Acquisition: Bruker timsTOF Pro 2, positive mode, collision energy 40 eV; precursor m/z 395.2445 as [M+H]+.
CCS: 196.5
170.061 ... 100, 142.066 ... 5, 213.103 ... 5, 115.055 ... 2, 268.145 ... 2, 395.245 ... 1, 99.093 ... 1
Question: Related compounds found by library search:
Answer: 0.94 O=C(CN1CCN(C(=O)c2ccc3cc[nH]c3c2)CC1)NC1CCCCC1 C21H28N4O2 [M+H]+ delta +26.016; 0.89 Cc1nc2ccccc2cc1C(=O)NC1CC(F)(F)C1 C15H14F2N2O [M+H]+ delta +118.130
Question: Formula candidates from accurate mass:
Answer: C23H30N4O2 (+0.9 ppm), C20H34ClF3N2 (+2.4 ppm), C19H26N10 (+7.7 ppm), C18H36ClFN4S (+9.9 ppm); 45 CHNOPSFCl formulas within 10 ppm
Question: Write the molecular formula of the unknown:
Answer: C23H30N4O2
Question: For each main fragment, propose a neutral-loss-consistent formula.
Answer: 213.103 C13H13N2O+, 170.061 C11H8NO+, 142.066 C10H8N+
Question: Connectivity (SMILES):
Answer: Cc1ccc2cccc(C(=O)N3CCN(CC(=O)NC4CCCCC4)CC3)c2n1
